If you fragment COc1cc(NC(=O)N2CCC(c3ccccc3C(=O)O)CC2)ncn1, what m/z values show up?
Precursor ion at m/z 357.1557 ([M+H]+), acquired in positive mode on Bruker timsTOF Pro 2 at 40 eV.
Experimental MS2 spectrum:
152.046/100 "C6H6N3O2+"
143.086/54 "C11H11+"
111.019/31
117.070/24 "C9H9+"
171.081/24 "C12H11O+"
206.118/16 "C12H16NO2+"
145.102/11 "C11H13+"
128.063/11 "C10H8+"
